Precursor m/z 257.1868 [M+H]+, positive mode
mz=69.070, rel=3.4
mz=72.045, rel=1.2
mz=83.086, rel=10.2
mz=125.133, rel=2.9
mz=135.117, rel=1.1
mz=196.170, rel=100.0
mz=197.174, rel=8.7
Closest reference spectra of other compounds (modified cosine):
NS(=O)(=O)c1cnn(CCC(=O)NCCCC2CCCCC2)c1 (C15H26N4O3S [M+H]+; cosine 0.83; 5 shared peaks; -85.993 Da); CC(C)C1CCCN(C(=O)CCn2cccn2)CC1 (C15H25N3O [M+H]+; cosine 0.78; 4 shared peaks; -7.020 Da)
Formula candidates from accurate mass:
C13H24N2O3 (+3.2 ppm), C11H21FN6 (-6.4 ppm), C13H24F4 (-7.4 ppm)
Best-fit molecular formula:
C13H24N2O3
Which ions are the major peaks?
196.170 C12H22NO+, 83.086 C6H11+, 69.070 C5H9+
Connectivity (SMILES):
C1C(C)CC(C(=O)NCCOC(N)=O)CC1(C)C
Instrument:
Bruker timsTOF Pro 2
Collision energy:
40 eV
Collision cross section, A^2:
163.7
